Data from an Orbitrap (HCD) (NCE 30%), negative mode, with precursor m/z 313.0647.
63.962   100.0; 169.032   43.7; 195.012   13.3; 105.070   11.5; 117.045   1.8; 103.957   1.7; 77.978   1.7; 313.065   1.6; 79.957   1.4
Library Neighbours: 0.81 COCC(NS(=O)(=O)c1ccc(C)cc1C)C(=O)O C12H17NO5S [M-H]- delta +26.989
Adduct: [M-H]-
Formula: C16H14N2O3S
Fragments: 195.012 C9H7O3S-; 169.032 C8H9O2S-; 63.962 O2S-
Smiles: S(=O)(=O)(CC(=O)Nc1ccc(C#N)cc1)Cc1ccccc1
